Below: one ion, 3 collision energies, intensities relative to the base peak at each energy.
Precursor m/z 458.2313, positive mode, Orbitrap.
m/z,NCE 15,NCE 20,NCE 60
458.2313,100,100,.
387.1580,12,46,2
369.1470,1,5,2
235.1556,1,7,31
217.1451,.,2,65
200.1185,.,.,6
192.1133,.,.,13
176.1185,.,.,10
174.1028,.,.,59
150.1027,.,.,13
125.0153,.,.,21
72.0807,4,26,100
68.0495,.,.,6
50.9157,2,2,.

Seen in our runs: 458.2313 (C24H33ClN5O2+) tops the low-energy scan, 72.0807 (C4H10N+) tops the high-energy scan.
1. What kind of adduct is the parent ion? [M+H]+
2. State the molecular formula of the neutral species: C24H32ClN5O2
3. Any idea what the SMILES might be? CC(C)NCC(C(=O)N1CCN(c2ncnc3c2C(C)CC3O)CC1)c1ccc(Cl)cc1
4. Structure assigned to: Ipatasertib
